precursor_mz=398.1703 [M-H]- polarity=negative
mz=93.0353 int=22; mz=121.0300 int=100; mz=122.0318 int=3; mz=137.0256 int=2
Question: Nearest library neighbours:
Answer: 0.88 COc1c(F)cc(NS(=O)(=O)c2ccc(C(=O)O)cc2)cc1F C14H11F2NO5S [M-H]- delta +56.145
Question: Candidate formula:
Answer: C19H24F3N3O3
Question: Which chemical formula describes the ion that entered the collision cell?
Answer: C19H23F3N3O3-
Question: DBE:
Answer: 8
Question: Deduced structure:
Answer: COc1ccc(CN2CCOCC2c2c(C)nn(CC(F)(F)F)c2C)cc1O
Question: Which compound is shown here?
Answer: 5-({3-[3,5-dimethyl-1-(2,2,2-trifluoroethyl)-1H-pyrazol-4-yl]morpholin-4-yl}methyl)-2-methoxyphenol
Question: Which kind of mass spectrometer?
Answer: Bruker timsTOF Pro 2
Question: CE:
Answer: 60 eV
Question: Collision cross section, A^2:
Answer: 185.6
